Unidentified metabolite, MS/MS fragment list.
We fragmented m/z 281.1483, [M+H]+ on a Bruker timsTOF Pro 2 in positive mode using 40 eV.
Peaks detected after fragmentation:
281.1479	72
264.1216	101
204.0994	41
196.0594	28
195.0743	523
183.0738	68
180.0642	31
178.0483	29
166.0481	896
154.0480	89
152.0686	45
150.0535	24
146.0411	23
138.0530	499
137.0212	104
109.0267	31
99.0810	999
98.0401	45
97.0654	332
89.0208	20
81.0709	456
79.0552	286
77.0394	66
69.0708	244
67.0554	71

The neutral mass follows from [M+H]+ as 281.1483 - 1.0073 = 280.1410 Da.
formula_candidates=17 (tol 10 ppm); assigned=C12H19F3N2O2; error=+4.1 ppm; rdbe=3
Proposed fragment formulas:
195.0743 C7H10F3N2O+, loss of C5H10O
166.0481 C6H7F3NO+, loss of C6H13NO
138.0530 C5H7F3N+, loss of C7H13NO2
99.0810 C6H11O+, loss of C6H9F3N2O
97.0654 C6H9O+, loss of C6H11F3N2O
81.0709 C6H9+, loss of C6H11F3N2O2
69.0708 C5H9+, loss of C7H11F3N2O2
Q: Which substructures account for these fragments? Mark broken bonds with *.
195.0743 *CN1CC(C(N)=O)C(C(F)(F)F)C1
138.0530 *C1CN(*)CC1C(F)(F)F
99.0810 *CC1CCOCC1
97.0654 *CC1CCOCC1
Solution: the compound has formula C12H19F3N2O2 and SMILES C1CC(CN2CC(C(N)=O)C(C(F)(F)F)C2)CCO1.
